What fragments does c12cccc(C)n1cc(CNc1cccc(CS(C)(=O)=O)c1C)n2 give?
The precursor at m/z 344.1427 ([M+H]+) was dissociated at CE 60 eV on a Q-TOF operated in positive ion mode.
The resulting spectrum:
high [> 30 %] at m/z 119.0608 [C7H7N2+],145.0764 [C9H9N2+].
mid [5–30 %] at m/z 92.0497,117.0452 [C7H5N2+].
low [≤ 5 %] at m/z 90.0340,91.0543 [C7H7+],118.0654 [C8H8N+],143.0606 [C9H7N2+],156.0807,157.0880,158.0960,248.1186 [C16H14N3+],264.1500 [C17H18N3+].
